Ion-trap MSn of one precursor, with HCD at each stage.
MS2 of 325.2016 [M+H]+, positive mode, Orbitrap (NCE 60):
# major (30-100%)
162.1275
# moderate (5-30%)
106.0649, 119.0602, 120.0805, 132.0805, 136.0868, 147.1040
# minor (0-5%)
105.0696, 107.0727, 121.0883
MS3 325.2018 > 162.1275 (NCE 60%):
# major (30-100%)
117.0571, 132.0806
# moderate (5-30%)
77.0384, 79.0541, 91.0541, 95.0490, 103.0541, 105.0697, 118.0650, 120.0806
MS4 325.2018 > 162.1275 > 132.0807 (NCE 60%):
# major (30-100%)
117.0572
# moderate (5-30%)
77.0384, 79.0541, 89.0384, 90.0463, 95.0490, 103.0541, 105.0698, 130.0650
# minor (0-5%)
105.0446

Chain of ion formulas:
C19H25N4O+ -(C8H9N3O)-> C11H16N+ -(C2H6)-> C9H10N+
Q: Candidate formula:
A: C19H24N4O
Q: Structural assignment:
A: c1cc(C)nc(C=NNC(=O)C(CC)Nc2ccc(C)cc2C)c1
